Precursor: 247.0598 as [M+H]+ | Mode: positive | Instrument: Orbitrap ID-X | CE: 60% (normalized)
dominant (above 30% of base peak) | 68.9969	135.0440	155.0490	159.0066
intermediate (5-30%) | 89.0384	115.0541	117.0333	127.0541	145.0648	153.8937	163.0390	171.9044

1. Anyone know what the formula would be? C13H10O5
2. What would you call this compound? hispidin
3. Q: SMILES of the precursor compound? O=c1cc(O)cc(C=Cc2ccc(O)c(O)c2)o1
4. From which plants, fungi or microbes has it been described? Inonotus hispidus, Phellinus linteus and 4 more
